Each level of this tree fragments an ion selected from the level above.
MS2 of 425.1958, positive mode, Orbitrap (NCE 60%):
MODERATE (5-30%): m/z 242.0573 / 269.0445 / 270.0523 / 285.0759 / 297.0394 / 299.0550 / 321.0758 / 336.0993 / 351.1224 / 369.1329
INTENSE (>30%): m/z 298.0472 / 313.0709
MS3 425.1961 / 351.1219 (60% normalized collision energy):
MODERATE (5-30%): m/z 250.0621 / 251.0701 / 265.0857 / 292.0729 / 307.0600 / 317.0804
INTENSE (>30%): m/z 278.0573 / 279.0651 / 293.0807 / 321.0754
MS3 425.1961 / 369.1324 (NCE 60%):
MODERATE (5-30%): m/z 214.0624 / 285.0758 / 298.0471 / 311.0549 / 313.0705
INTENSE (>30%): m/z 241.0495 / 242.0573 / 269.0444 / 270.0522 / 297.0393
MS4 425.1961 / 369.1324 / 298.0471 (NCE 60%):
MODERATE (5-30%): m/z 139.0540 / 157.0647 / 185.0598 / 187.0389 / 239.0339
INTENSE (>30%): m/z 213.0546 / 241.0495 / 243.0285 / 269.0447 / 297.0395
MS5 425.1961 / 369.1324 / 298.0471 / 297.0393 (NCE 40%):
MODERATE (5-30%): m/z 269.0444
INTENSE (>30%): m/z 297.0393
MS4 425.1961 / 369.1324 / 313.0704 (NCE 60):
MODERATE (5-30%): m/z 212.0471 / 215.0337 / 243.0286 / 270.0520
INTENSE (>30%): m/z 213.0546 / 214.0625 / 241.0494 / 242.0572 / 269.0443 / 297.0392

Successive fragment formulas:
C25H29O6+, minus C4H10O gives C21H19O5+
C25H29O6+, minus C4H8 gives C21H21O6+, minus C5H11 gives C16H10O6+, minus H gives C16H9O6+
C25H29O6+, minus C4H8 gives C21H21O6+, minus C4H8 gives C17H13O6+
Adduct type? [M+H]+
Proposed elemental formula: C25H28O6
Compound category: Organoheterocyclic compounds / Benzopyrans
Classify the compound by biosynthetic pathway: Shikimates and Phenylpropanoids > Xanthones > Plant xanthones
Deduced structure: COc1cc2oc3cc(O)c(CC=C(C)C)c(O)c3c(=O)c2c(CC=C(C)C)c1OC
Assigned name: Cowaxanthone B
Which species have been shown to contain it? Garcinia cowa
